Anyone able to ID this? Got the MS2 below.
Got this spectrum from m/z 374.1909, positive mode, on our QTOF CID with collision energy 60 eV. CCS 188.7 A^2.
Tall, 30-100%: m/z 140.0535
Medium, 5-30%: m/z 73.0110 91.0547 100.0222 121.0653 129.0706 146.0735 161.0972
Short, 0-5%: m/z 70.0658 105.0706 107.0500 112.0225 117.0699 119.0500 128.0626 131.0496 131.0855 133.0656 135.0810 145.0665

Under [M+H]+, neutral M equals 374.1909 - 1.0073 = 373.1836 Da.
Note: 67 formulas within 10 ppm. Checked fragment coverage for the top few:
C17H28FN3O3S +0.2 ppm, 100%
C18H32NO3PS -1.1 ppm, 100%
C13H27N9S2 +1.4 ppm, 97%
C20H27N3O2S +3.3 ppm, 100%
C15H28ClN7S +5.6 ppm, 100%
The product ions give C20H27N3O2S and C15H28ClN7S the same support; formula: C20H27N3O2S (+3.3 ppm, RDBE 9).
Product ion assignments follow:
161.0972 C11H13O+, loss of C9H15N3OS
140.0535 C7H10NS+, loss of C13H18N2O2
121.0653 C8H9O+, loss of C12H19N3OS
100.0222 C4H6NS+, loss of C16H22N2O2
91.0547 C7H7+, loss of C13H21N3O2S; benzyl/tropylium
Matched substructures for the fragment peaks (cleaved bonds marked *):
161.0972 *CCCC(*)c1ccc(OC)cc1
140.0535 *C(C)(C)c1ncc(C)s1
121.0653 *C(*)c1ccc(OC)cc1
100.0222 *c1ncc(C)s1
Formula C20H27N3O2S - structure COc1ccc(C2CCCN2C(=O)CNC(C)(C)c2ncc(C)s2)cc1.
